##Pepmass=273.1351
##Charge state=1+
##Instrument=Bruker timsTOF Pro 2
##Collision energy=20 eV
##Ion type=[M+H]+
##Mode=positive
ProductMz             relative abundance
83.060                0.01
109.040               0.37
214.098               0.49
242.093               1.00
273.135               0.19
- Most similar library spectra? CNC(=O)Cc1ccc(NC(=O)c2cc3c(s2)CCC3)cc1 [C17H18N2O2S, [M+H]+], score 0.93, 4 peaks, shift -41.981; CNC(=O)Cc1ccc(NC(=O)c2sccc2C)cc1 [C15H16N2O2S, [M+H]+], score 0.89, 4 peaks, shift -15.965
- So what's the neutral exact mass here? 272.1273
- Give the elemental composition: C14H16N4O2
- Top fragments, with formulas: 242.093 C13H12N3O2+, 214.098 C12H12N3O+, 109.040 C5H5N2O+
- Structural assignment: CNC(=O)Cc1ccc(NC(=O)c2cnn(C)c2)cc1
